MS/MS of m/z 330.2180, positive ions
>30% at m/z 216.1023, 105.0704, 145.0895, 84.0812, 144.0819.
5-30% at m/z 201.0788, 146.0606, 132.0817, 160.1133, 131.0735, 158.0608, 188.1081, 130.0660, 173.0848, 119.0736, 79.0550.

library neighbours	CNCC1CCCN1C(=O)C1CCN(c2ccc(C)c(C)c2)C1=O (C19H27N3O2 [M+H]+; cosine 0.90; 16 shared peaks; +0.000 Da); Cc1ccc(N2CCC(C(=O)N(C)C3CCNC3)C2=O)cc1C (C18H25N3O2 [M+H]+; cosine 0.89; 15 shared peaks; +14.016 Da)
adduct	[M+H]+
formula	C19H27N3O2
fragments	216.1023 C13H14NO2+; 145.0895 C10H11N+; 144.0819 C10H10N+; 105.0704 C8H9+; 84.0812 C5H10N+
smiles	CNCC1CCN(C(=O)C2CCN(c3cc(C)cc(C)c3)C2=O)C1
instrument	Bruker timsTOF Pro 2
collision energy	60 eV
ccs	184.1
